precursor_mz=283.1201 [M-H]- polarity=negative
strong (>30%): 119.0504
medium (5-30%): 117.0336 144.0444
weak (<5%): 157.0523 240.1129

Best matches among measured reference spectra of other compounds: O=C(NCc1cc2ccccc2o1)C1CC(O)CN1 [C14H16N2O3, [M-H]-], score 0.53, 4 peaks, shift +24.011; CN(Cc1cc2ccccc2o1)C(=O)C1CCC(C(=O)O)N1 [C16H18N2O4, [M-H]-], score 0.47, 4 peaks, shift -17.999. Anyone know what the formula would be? C15H16N4O2. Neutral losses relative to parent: CHNO (isocyanic acid) to 240.1129. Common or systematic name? N-({5H,6H,7H-pyrrolo[2,1-c][1,2,4]triazol-3-yl}methyl)-2,3-dihydro-1-benzofuran-2-carboxamide. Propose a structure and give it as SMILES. O=C(NCc1nnc2n1CCC2)C1Cc2ccccc2O1. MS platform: Bruker timsTOF Pro 2. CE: 40 eV. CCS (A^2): 163.5.
